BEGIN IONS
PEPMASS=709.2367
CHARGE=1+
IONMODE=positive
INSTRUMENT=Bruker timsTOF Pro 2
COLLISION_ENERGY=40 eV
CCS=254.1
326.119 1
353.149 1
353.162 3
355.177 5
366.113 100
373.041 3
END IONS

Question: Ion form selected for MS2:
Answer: [2M+Na]+
Question: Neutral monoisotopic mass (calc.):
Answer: 343.1231
Question: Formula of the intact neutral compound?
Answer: C16H19F2NO5
